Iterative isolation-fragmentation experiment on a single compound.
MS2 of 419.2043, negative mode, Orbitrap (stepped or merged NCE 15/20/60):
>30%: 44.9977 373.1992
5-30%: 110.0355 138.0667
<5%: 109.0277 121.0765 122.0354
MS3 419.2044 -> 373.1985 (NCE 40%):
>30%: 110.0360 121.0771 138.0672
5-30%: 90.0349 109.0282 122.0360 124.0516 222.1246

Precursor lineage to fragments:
C19H27N6O5- -(CH2O2)-> C18H25N6O3-
Adduct: [M+HCOO]-
Formula: C18H26N6O3
Smiles: CCOc1cc(NCC2CC(=O)N(CCOC)C2c2cnn(C)c2)ncn1
